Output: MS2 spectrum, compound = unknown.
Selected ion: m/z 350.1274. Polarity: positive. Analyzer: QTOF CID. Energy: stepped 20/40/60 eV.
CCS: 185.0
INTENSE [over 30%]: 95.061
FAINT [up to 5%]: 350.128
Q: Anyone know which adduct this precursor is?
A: [M+H]+
Q: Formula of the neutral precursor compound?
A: C17H20ClN3O3
Q: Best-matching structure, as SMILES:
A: COc1ccc(Cl)c2c1N(C(=O)COCc1ccnn1C)CCC2
